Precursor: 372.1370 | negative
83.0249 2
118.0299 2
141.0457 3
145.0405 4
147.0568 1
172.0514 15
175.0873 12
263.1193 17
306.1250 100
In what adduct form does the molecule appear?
[M+HCOO]-
What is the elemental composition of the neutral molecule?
C18H18FN3O2
Annotated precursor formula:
C19H19FN3O4-
Interpreted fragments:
306.1250 C18H16N3O2-; 263.1193 C17H15N2O-; 172.0514 C9H6N3O-
Which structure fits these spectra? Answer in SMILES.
N#Cc1ccc(F)c(CNC(=O)NC(CO)Cc2ccccc2)c1
Instrument:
Bruker timsTOF Pro 2
Which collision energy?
stepped 20/40/60 eV
Collision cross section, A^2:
190.2
